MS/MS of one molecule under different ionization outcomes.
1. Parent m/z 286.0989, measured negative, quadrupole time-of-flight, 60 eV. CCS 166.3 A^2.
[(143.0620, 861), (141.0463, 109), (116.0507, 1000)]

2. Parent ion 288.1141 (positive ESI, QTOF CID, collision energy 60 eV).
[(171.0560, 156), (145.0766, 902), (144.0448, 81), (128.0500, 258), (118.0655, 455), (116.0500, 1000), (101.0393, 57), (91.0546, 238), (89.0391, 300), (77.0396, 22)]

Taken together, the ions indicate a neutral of 287.1062 from 286.0989 as [M-H]-, 287.1068 from 288.1141 as [M+H]+.
Q: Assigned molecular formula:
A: C18H13N3O
Q: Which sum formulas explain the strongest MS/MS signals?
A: from the [M-H]- precursor, 143.0620 C9H7N2-; 141.0463 C9H5N2-; 116.0507 C8H6N-
Q: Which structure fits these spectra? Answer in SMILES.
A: O=C(Nc1cnc2ccccc2c1)c1cccc2cc[nH]c12
Q: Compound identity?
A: N-(quinolin-3-yl)-1H-indole-7-carboxamide
